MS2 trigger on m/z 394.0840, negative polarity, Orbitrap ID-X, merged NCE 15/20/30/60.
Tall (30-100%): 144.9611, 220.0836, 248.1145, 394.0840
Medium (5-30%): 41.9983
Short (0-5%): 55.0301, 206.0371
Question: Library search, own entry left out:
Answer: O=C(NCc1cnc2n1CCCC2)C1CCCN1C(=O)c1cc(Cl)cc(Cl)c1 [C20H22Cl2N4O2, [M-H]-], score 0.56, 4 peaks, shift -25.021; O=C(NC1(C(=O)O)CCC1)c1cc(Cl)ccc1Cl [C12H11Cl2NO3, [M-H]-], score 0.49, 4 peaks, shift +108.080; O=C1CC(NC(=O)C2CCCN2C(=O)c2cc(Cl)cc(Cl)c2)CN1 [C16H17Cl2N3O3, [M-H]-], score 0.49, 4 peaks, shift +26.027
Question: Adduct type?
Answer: [M-H]-
Question: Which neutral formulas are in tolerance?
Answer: C17H19Cl2N5O2 (-0.8 ppm), C14H15FN7O4P (+1.4 ppm), C13H14FN9O3S (-2.9 ppm), C10H15ClF5N7O2 (+4.3 ppm); 88 CHNOPSFCl formulas within 5 ppm
Question: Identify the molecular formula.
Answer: C17H19Cl2N5O2
Question: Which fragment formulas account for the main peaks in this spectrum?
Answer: 248.1145 C11H14N5O2-; 220.0836 C9H10N5O2-; 144.9611 C6H3Cl2-
Question: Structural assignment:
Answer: N1(C(=O)c2cc(Cl)ccc2Cl)CCCC1C(=O)NCc1nnc(C)n1C
